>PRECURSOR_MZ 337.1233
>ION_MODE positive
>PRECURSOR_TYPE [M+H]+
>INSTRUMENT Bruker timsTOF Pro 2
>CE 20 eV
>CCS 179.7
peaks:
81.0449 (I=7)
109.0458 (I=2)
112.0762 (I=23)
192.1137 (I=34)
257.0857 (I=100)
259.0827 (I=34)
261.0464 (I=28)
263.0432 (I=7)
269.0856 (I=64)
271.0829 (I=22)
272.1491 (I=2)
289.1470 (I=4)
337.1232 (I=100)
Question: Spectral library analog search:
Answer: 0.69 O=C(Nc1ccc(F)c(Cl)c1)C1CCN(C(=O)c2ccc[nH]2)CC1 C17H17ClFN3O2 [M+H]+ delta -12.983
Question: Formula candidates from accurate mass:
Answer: C14H25O5PS (0.0 ppm), C13H19ClF2N4O2 (-1.3 ppm), C16H18ClFN4O (+2.1 ppm), C24H16O2 (+3.0 ppm), C19H16F4O (+6.8 ppm); 75 CHNOPSFCl formulas within 10 ppm
Question: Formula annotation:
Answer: C16H18ClFN4O
Question: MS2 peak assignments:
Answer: 289.1470 C15H18FN4O+, 269.0856 C13H15ClFN2O+, 257.0857 C12H15ClFN2O+, 192.1137 C10H14N3O+, 112.0762 C6H10NO+, 81.0449 C4H5N2+
Question: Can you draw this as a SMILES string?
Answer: O=C(Nc1ccc(F)c(Cl)c1)C1CCN(Cc2ncc[nH]2)CC1
